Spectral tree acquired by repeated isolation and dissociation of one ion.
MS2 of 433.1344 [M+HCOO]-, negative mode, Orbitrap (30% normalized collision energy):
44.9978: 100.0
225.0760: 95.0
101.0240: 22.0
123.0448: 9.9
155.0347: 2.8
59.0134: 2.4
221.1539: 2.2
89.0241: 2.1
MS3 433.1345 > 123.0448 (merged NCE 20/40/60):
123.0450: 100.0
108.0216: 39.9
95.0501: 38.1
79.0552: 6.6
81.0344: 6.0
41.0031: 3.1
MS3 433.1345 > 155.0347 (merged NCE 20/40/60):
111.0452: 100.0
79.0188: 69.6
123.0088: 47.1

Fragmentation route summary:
C18H25O12- -(C11H18O10)-> C7H7O2-
C18H25O12- -(C11H18O8)-> C7H7O4-
1. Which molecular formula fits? C17H24O10
2. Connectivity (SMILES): COC(=O)C1=COC(OC2OC(CO)C(O)C(O)C2O)C2C(C)C(=O)CC12
3. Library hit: 7-Ketologanin
